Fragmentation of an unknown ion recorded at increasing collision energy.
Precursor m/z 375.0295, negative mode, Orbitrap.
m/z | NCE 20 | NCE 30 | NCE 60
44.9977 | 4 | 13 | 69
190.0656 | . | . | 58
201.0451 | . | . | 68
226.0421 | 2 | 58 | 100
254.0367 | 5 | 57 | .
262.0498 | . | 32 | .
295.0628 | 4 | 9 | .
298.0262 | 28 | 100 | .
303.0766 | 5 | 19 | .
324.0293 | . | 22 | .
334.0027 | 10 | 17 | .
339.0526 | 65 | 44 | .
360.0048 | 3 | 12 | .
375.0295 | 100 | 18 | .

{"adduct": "[M-H]-", "fragments": "360.0048 C17H10Cl2N2O3-; 339.0526 C18H12ClN2O3-; 324.0293 C17H9ClN2O3-; 303.0766 C18H11N2O3-; 44.9977 CHO2-", "formula": "C18H14Cl2N2O3", "smiles": "Cc1noc(C)c1-c1cc(Cl)c(Nc2ccccc2C(=O)O)c(Cl)c1", "name": "FB23"}
